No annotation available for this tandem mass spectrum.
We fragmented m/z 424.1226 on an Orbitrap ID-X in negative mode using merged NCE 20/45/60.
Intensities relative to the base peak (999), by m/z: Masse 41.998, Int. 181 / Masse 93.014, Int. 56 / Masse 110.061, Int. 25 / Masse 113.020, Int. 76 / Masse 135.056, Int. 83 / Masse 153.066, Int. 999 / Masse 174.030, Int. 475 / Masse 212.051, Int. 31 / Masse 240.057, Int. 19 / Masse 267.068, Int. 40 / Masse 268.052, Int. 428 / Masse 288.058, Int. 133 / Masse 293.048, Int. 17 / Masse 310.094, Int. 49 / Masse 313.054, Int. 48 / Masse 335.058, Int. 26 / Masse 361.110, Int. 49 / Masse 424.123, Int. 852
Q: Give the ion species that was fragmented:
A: [M-H]-
Q: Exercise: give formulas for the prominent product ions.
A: 174.030 C8H4N3O2-, 135.056 C7H7N2O-, 113.020 C6H3F2-, 93.014 C6H2F-, 41.998 CNO-
Q: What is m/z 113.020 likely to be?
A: C6H3F2-
Q: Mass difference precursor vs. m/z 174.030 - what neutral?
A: C13H12F2N2O
Q: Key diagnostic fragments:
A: 41.998 = cyanate
Q: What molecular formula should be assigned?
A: C21H17F2N5O3
Q: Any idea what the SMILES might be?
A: c1(C(=O)Nc2cc(-c3ccco3)nn2-c2nc(=O)cc(C(C)C)[nH]2)ccc(F)cc1F
